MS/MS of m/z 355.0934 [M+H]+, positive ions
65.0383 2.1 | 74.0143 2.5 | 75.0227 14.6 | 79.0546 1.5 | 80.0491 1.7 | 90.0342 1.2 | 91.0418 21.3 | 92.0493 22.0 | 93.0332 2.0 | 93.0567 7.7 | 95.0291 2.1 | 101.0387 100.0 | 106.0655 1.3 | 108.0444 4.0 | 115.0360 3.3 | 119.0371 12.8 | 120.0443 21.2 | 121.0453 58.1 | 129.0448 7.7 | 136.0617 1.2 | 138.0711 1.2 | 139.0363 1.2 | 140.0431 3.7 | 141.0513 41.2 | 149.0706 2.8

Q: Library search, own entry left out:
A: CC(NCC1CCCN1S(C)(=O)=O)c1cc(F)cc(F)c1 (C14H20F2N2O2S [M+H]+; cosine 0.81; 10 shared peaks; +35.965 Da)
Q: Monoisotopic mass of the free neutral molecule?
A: 354.0850
Q: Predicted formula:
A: C16H16F2N2O3S
Q: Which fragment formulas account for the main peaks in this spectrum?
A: 141.0513 C8H7F2+; 121.0453 C8H6F+; 101.0387 C8H5+; 92.0493 C6H6N+; 91.0418 C6H5N+
Q: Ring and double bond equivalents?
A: 9
Q: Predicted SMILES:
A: CS(=O)(=O)Nc1cccc(C(=O)NCCc2c(F)cccc2F)c1
Q: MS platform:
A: Bruker timsTOF Pro 2
Q: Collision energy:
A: 60 eV
Q: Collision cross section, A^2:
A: 179.1
